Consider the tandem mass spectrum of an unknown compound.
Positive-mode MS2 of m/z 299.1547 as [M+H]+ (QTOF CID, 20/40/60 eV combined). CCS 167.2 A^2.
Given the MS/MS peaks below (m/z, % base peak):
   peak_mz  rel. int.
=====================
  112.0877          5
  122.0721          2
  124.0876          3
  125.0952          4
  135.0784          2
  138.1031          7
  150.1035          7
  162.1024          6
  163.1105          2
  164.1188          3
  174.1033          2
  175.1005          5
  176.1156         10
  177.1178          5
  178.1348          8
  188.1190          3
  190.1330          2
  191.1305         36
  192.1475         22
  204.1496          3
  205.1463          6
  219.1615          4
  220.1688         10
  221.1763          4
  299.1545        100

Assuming [M+H]+, what neutral mass results? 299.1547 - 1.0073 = 298.1474 Da.
With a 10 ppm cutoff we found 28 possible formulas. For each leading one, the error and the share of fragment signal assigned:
C10H23FN4O3S -0.2 ppm, 72%
C13H22N4O2S +3.6 ppm, 78%
C14H23N2O3P +9.4 ppm, 70%
Taking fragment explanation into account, C13H22N4O2S ranks highest (+3.6 ppm; RDBE 5).
Main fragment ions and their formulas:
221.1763 C12H21N4+, loss of CH2O2S
220.1688 C12H20N4+, loss of CH3O2S
205.1463 C11H17N4+, loss of C2H6O2S
191.1305 C10H15N4+, loss of C3H8O2S
178.1348 C10H16N3+, loss of C3H7NO2S
162.1024 C9H12N3+, loss of C4H11NO2S
150.1035 C8H12N3+, loss of C5H11NO2S
138.1031 C7H12N3+, loss of C6H11NO2S
112.0877 C5H10N3+, loss of C8H13NO2S
Observed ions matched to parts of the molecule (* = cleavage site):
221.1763 *N1CC(c2nc(C(C)C)n[nH]2)C(C2CC2)C1
220.1688 *N1CC(c2nc(C(C)C)n[nH]2)C(C2CC2)C1
178.1348 *C(c1nc(C(C)C)n[nH]1)C(*)C1CC1
138.1031 *CC(*)c1nc(C(C)C)n[nH]1
ID: CC(C)c1n[nH]c(C2CN(S(C)(=O)=O)CC2C2CC2)n1  FORMULA: C13H22N4O2S
